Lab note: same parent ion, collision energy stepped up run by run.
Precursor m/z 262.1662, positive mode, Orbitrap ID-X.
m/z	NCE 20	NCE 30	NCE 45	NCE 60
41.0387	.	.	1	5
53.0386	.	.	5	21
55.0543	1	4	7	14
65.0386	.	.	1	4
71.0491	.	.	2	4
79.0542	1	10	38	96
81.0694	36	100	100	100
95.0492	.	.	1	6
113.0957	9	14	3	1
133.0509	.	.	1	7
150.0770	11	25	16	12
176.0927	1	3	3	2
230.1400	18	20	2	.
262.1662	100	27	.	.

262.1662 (C13H20N5O+) dominates at low energy and 81.0694 (C6H9+) at high energy.
The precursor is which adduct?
[M+H]+
Elemental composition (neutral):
C13H19N5O
What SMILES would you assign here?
COC1CC(Nc2ncnc3c2cnn3C)C1(C)C
